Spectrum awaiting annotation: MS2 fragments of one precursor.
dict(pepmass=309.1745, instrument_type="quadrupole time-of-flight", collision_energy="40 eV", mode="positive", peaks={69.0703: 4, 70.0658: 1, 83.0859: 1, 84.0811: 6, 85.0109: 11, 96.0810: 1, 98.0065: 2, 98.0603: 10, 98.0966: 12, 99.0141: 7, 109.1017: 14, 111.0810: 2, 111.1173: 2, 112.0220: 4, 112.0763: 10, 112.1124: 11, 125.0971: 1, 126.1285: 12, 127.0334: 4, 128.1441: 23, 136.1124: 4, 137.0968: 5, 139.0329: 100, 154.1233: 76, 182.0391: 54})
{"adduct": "[M+H]+", "formula": "C15H24N4OS", "smiles": "CC(C)C1CCCCN1C(=O)NCc1nnc(C2CC2)s1"}
